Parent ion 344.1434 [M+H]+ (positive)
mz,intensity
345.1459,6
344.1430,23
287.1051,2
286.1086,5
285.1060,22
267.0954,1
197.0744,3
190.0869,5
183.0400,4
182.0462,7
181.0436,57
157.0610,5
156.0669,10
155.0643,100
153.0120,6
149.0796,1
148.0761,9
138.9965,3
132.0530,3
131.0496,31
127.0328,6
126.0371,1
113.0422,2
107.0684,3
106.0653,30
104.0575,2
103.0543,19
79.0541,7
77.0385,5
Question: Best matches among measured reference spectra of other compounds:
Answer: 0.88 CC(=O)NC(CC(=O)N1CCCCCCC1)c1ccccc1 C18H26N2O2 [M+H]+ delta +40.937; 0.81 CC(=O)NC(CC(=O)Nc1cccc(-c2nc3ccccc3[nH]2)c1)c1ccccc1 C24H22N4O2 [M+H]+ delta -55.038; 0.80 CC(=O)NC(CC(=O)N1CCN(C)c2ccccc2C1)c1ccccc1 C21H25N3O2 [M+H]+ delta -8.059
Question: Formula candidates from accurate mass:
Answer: C18H21N3O2S (+2.0 ppm), C17H26ClNO2S (-3.4 ppm), C15H19F2N3O4 (+5.1 ppm); 60 CHNOPSFCl formulas within 10 ppm
Question: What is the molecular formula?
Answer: C18H21N3O2S
Question: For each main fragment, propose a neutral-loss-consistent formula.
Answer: 285.1060 C16H17N2OS+; 181.0436 C8H9N2OS+; 155.0643 C7H11N2S+; 148.0761 C9H10NO+; 131.0496 C9H7O+; 106.0653 C7H8N+; 103.0543 C8H7+; 79.0541 C6H7+
Question: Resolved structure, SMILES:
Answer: C(=O)(CC(NC(C)=O)c1ccccc1)Nc1nc2c(s1)CCCC2
Question: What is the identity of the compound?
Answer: 3-acetamido-3-phenyl-N-(4,5,6,7-tetrahydro-1,3-benzothiazol-2-yl)propanamide
Question: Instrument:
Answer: Bruker timsTOF Pro 2
Question: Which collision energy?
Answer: stepped 20/40/60 eV
Question: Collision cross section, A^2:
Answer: 185.9
